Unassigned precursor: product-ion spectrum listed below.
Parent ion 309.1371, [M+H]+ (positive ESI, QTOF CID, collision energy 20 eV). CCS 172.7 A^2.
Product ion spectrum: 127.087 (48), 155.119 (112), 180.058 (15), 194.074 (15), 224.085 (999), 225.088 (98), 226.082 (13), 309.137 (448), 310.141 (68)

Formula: C16H21ClN2O2
Smiles: CC(C(=O)NC1CC1)N1CCOC(c2ccccc2Cl)C1
Name: 2-[2-(2-chlorophenyl)morpholin-4-yl]-N-cyclopropylpropanamide
